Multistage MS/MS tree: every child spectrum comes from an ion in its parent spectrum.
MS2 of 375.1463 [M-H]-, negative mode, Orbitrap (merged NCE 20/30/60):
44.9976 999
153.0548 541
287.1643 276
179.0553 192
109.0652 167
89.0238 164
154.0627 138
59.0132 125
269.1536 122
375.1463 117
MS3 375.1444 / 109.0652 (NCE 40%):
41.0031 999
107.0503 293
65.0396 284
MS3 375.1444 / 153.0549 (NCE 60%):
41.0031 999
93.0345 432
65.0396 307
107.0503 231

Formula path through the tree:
C20H23O7-, minus C13H14O6 gives C7H9O-
C20H23O7-, minus C12H14O4 gives C8H9O3-
1. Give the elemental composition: C20H24O7
2. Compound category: Lipids and lipid-like molecules > Prenol lipids
3. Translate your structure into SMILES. CC(=CC=CC1(C)OC(=O)C23CC=C(C(=O)O)CCC2(O)C1CC3)C(=O)O
4. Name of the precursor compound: Demethoxydeacetoxypseudolaric acid b
